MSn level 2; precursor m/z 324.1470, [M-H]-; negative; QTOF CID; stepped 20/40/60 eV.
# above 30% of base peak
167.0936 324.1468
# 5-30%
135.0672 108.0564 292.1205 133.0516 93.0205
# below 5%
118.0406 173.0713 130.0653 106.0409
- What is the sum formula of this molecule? C17H19N5O2
- Report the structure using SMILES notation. COC1CC(c2ncn[nH]2)N(C(=O)CCc2ccc(C#N)cc2)C1
